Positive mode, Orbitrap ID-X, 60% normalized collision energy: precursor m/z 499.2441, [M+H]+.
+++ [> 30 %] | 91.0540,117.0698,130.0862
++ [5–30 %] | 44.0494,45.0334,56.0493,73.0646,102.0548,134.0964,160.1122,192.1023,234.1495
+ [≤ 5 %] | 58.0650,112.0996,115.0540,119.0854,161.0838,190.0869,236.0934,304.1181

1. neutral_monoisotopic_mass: 498.2366
2. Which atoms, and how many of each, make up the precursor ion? C27H35N2O7+
3. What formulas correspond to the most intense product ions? 160.1122 C11H14N+; 134.0964 C9H12N+; 130.0862 C6H12NO2+; 117.0698 C9H9+; 102.0548 C4H8NO2+; 91.0540 C7H7+; 56.0493 C3H6N+; 44.0494 C2H6N+
4. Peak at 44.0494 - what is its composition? C2H6N+
5. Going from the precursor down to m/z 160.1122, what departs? C16H21NO7
6. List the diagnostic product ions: 91.0540 = benzyl/tropylium
7. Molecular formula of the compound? C27H34N2O7
8. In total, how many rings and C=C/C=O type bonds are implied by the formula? 12
9. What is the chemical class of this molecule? Amino acids, peptides, and analogues
10. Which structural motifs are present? carboxylic acid, ester, amide, methoxy, secondary amine, benzene ring
11. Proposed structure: CCOC(=O)C(CCc1ccccc1)NC(C)C(=O)N1Cc2cc(OC)c(OC)cc2CC1C(=O)O
12. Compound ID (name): Moexipril
